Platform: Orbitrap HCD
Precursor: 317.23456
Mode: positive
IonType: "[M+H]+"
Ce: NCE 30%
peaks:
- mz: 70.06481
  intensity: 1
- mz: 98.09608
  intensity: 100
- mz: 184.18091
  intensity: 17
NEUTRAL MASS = 316.2263
FORMULA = C18H28N4O
FRAGMENTS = 184.18091 C10H22N3+, 98.09608 C6H12N+
SMILES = CN1CCCC(N2CCN(C(=O)NCc3ccccc3)CC2)C1
